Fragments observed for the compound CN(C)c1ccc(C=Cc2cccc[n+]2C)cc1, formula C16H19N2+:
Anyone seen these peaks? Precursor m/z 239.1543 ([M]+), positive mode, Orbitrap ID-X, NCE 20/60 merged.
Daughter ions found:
strong (>30%): 223.1232 239.1544
medium (5-30%): 134.0962 209.1076
weak (<5%): 118.0649 146.0963 147.1041 224.1311
